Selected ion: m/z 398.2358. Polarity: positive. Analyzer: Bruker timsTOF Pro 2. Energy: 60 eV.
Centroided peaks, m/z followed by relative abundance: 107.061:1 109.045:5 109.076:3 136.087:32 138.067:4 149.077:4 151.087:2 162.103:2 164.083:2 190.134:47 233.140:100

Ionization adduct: [M+H]+
Molecular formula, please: C22H28FN5O
Which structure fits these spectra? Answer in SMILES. Cc1cc(N2CCC(NC(=O)N3CCCC3c3cccc(F)c3)CC2)nc(C)n1
